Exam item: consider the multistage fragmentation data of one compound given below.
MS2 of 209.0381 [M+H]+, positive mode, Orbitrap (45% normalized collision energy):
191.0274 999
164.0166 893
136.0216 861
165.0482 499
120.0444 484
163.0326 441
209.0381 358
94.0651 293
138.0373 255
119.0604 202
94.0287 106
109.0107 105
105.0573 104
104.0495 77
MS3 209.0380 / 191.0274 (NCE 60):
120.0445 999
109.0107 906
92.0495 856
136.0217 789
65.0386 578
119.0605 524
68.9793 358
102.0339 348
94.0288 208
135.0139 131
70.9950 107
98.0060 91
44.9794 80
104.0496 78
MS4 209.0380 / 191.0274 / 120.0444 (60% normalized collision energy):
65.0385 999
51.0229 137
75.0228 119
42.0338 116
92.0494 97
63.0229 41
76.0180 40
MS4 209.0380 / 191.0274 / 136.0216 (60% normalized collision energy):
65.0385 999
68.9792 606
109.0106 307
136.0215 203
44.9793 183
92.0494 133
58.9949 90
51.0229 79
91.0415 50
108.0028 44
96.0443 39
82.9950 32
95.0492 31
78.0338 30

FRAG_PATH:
C9H9N2O2S+, minus H2O gives C9H7N2OS+, minus C2HNO gives C7H6NS+
1. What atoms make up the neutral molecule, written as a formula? C9H8N2O2S
2. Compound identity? 4-(4-methyl-1,3-thiazol-5-yl)-1H-pyrrole-3-carboxylic acid
3. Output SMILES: Cc1ncsc1-c1c[nH]cc1C(=O)O
